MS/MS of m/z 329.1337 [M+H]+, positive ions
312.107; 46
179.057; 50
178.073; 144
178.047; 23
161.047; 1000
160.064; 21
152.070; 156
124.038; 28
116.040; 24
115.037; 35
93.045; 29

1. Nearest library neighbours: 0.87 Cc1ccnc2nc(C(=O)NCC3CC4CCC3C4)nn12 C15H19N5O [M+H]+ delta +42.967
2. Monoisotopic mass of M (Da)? 328.1259
3. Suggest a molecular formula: C13H15F3N6O
4. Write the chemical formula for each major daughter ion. 312.107 C13H13F3N5O+, 178.073 C7H8N5O+, 161.047 C7H5N4O+, 152.070 C6H9F3N+
5. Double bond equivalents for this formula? 8
6. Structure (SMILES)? Cc1ccnc2nc(C(=O)N3CC(N)CCC3C(F)(F)F)nn12
7. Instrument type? Bruker timsTOF Pro 2
8. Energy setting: 40 eV
9. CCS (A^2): 169.8
